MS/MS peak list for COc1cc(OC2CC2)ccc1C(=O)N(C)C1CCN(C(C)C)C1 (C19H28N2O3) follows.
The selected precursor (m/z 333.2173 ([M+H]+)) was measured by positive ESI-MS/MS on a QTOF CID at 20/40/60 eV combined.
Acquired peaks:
> 30 %:
191.0709, 333.2183
5–30 %:
103.0548, 135.0810, 149.0602, 151.0394, 163.0758
≤ 5 %:
131.0498
CCS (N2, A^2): 186.7
